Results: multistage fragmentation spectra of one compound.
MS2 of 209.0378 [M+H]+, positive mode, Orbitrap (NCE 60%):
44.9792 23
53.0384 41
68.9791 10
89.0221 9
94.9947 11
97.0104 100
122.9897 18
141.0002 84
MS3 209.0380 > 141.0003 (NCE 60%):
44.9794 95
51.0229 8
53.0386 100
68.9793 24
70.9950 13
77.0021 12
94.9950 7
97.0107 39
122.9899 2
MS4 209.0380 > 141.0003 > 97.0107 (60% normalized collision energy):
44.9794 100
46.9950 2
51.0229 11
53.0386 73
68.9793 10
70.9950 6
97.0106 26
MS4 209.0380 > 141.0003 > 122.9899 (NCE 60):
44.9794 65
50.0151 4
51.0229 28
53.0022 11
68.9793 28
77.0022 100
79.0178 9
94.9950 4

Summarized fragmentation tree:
C9H9N2O2S+ -(C3H4N2)-> C6H5O2S+ -(CO2)-> C5H5S+
C9H9N2O2S+ -(C3H4N2)-> C6H5O2S+ -(H2O)-> C6H3OS+
FORMULA: C9H8N2O2S
CLASS: Thiophene carboxylic acids and derivatives
SMILES: O=C(O)c1cc(Cn2cccn2)cs1
